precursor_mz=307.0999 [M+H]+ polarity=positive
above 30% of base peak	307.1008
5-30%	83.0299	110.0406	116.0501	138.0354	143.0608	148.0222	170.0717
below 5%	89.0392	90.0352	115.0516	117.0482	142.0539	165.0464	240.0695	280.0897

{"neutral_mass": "306.0917", "formula": "C17H11FN4O", "smiles": "Fc1ccc2ncnc(Oc3ccc(-n4cccn4)cc3)c2c1", "name": "6-fluoro-4-[4-(1H-pyrazol-1-yl)phenoxy]quinazoline", "instrument": "Bruker timsTOF Pro 2", "collision_energy": "20/40/60 eV combined", "ccs": "175.1"}
